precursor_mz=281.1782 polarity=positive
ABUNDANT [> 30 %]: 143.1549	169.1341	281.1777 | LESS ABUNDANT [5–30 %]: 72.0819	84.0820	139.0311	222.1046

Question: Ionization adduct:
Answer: [M+H]+
Question: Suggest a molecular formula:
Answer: C14H21FN4O
Question: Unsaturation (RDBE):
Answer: 6
Question: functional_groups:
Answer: tertiary amine, urea, pyridine, pyrrolidine, aryl fluoride
Question: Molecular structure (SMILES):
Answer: N(C)(CC)CC1CCN(C(=O)Nc2ccncc2F)C1
Question: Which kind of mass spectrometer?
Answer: Bruker timsTOF Pro 2
Question: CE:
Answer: stepped 20/40/60 eV
Question: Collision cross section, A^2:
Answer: 162.6
